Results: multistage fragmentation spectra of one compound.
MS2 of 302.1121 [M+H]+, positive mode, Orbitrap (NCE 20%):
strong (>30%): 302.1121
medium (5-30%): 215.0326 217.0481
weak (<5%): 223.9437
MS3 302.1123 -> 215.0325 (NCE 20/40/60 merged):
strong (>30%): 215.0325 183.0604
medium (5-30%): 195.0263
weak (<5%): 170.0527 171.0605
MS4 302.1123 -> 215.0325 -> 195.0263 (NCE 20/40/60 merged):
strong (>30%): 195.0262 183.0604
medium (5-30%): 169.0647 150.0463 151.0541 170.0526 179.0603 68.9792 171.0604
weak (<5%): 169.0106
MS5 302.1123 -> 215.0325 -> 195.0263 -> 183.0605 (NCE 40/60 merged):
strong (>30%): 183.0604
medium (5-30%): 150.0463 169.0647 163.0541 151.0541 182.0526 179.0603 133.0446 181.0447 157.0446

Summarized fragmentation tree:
C16H17FN3S+ -(C3H9N3)-> C13H8FS+ -(FH)-> C13H7S+
- Molecular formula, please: C16H16FN3S
- What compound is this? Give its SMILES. S(c1ccc(F)cc1)c1ccccc1CNC1=NCCN1
- Structure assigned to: N-(4,5-dihydro-1H-imidazol-2-yl)-N-{2-[(4-fluorophenyl)sulfanyl]benzyl}amine
